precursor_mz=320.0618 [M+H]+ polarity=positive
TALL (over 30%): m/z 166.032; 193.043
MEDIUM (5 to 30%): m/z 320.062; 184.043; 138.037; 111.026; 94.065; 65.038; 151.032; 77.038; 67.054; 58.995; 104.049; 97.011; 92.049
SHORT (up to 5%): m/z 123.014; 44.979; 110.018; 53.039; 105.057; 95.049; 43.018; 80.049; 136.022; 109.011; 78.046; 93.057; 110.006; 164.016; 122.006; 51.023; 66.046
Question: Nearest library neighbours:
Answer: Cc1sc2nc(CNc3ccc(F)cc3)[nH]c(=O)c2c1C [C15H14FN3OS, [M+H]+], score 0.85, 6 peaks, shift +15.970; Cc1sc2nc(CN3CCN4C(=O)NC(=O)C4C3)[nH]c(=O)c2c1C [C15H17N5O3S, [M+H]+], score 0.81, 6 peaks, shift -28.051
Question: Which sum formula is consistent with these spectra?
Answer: C15H14ClN3OS
Question: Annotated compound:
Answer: 2-[(2-chloroanilino)methyl]-5,6-dimethylthieno[2,3-d]pyrimidin-4(3H)-one
Question: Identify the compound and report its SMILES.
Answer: Cc1sc2nc(CNc3ccccc3Cl)[nH]c(=O)c2c1C
Question: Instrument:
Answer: Orbitrap ID-X, MSn scans merged into one pseudo-MS2
Question: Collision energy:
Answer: NCE 20/30/40/60 merged
